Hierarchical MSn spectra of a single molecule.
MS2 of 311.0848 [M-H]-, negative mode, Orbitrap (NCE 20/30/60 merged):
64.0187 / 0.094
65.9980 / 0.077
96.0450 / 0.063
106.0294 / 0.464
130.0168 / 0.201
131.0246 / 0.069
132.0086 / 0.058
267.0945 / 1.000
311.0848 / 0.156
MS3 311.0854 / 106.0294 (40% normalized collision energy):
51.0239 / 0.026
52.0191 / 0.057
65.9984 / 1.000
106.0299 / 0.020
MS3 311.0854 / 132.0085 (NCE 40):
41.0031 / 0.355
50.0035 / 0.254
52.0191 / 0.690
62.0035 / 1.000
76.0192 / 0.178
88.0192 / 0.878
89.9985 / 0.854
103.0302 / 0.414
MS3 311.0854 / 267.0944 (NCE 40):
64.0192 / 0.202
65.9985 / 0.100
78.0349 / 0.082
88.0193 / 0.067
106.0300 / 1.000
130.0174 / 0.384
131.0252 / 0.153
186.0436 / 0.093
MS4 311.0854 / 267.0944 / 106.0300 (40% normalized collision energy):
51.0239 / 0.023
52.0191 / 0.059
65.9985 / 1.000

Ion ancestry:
C14H13F2N2O4-, minus C8H9F2NO3 gives C6H4NO-
C14H13F2N2O4-, minus C7H11F2NO2 gives C7H2NO2-
C14H13F2N2O4-, minus CO2 gives C13H13F2N2O2-, minus C7H9F2NO gives C6H4NO-
FORMULA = C14H14F2N2O4
SMILES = C=CCC(C)(NC(=O)c1cc2occ(C(=O)O)c2[nH]1)C(F)F
